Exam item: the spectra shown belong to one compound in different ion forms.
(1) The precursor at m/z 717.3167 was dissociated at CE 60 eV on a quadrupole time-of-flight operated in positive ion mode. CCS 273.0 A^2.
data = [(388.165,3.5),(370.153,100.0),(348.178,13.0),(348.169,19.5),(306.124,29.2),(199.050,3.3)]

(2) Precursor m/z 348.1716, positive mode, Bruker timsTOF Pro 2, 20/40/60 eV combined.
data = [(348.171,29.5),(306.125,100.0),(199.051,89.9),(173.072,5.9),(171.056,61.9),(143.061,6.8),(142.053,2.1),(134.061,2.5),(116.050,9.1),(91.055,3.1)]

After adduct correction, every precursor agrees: 347.1637 from 717.3167 as [2M+Na]+, 347.1643 from 348.1716 as [M+H]+.
{"formula": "C21H21N3O2", "fragments": "from the [M+H]+ precursor, 306.125 C18H16N3O2+, 199.051 C11H7N2O2+, 171.056 C10H7N2O+, 143.061 C9H7N2+, 116.050 C8H6N+", "smiles": "Cc1cccc(C(C)C)c1NC(=O)c1cccc(Oc2cnccn2)c1"}
